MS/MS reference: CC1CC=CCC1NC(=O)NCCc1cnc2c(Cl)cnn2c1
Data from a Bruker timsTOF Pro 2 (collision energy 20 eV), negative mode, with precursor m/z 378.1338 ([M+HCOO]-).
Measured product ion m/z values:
m/e                 Relative intensity
---------------------------------------
153.103             1.00
178.020             0.20
195.043             0.04
196.049             0.04
197.060             0.02
332.127             0.07
334.145             0.02
378.134             0.14
